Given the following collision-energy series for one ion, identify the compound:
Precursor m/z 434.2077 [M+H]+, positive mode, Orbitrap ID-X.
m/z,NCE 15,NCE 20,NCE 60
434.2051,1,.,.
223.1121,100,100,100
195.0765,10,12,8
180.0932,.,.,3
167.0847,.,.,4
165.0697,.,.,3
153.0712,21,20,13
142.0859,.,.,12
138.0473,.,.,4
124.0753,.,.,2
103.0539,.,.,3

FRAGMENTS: 223.1121 C16H15O+, 195.0765 C9H11N2O3+, 142.0859 C7H12NO2+
FORMULA: C25H27N3O4
SMILES: CC1Cc2cc(-c3ccc(CNC(=O)C4CCC5(CC4)NC(=O)NC5=O)cc3)ccc2O1
